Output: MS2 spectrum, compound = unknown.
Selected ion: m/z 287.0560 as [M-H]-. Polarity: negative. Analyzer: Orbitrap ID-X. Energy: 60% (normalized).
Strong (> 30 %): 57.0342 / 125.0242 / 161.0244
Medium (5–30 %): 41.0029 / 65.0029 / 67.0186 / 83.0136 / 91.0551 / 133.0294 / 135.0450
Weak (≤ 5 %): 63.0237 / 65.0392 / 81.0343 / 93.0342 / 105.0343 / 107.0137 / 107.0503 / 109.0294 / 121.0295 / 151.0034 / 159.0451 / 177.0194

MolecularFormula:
C15H12O6
Assigned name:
4H-1-Benzopyran-4-one, 2-(2,6-dihydroxyphenyl)-2,3-dihydro-5,7-dihydroxy-, (2S)-
Translate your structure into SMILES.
O=C1CC(c2c(O)cccc2O)Oc2cc(O)cc(O)c21
Reported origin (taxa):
Scutellaria baicalensis
